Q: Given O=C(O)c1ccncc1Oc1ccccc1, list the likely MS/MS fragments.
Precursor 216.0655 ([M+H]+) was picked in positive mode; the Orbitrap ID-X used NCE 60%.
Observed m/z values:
strong (>30%): 78.0334 [C5H4N+] 79.0412 [C5H5N+] 94.0283 [C5H4NO+] 140.0338 [C6H6NO3+]
medium (5-30%): 51.0227 52.0305 77.0382 [C6H5+] 95.0361 [C5H5NO+] 95.0487 [C6H7O+] 96.0440 [C5H6NO+] 115.0538 122.0232 [C6H4NO2+] 170.0596 [C11H8NO+]
weak (<5%): 56.0492 65.0382 [C5H5+] 112.0388 [C5H6NO2+] 143.0728 [C10H9N+] 144.0805 [C10H10N+] 172.0754 [C11H10NO+]
